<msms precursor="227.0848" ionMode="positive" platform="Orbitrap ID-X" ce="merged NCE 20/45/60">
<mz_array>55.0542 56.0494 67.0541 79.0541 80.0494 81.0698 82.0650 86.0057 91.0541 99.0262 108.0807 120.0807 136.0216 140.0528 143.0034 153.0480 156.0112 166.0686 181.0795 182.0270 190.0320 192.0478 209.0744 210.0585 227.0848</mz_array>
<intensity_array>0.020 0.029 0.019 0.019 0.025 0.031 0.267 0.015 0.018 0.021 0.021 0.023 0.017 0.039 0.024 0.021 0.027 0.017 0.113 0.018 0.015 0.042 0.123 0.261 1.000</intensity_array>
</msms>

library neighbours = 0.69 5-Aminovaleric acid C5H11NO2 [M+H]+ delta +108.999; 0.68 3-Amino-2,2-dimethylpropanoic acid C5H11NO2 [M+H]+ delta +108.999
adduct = [M+H]+
neutral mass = 226.0776
candidate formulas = C10H14N2O2S (-0.3 ppm), C5H15ClN6S (+3.5 ppm), C7H12F2N2O4 (+4.5 ppm); 8 CHNOPSFCl formulas within 5 ppm
formula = C10H14N2O2S
fragments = 210.0585 C10H12NO2S+; 209.0744 C10H13N2OS+; 192.0478 C10H10NOS+; 181.0795 C9H13N2S+; 140.0528 C7H10NS+; 82.0650 C5H8N+; 81.0698 C6H9+
smiles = O=C(O)c1csc(CC2CCNCC2)n1
